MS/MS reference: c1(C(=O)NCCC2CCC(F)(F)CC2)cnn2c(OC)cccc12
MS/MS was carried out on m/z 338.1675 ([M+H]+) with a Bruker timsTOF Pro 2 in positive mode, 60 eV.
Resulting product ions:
strong (>30%): 119.0610 132.0323 133.0398 134.0478 147.0559 160.0273 175.0506
medium (5-30%): 77.0385 79.0417 79.0544 85.0452 90.0344 91.0549 92.0499 104.0374 105.0450 106.0526 107.0862 115.0295 117.0454
CCS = 185.7
